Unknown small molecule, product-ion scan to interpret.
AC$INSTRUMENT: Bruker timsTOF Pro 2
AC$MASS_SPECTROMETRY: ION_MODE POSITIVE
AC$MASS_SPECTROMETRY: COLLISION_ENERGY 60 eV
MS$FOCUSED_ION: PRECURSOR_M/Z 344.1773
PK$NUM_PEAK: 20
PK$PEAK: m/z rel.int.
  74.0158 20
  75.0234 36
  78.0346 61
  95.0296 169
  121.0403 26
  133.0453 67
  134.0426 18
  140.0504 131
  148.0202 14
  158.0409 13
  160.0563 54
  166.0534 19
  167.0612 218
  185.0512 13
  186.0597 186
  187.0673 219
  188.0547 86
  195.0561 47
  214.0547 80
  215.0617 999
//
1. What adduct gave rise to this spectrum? [M+H]+
2. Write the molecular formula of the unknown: C19H22FN3O2
3. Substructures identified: amide, aniline nitrogen, benzene ring, pyridine, morpholine, aryl fluoride
4. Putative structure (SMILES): CC1CN(C(=O)c2cccnc2Nc2cccc(F)c2)CC(C)(C)O1
